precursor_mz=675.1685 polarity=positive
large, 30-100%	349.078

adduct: [2M+Na]+
formula: C18H15FN2OS
instrument: Bruker timsTOF Pro 2
collision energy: 60 eV
ccs: 244.6
